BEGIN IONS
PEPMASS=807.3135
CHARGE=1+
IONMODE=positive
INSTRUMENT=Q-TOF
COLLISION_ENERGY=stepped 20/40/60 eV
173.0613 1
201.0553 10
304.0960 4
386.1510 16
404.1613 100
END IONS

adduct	[2M+H]+
formula	C23H21N3O4
smiles	CCc1ccc2oc(C(=O)Nc3c(C)n(C)n(-c4ccccc4)c3=O)cc(=O)c2c1
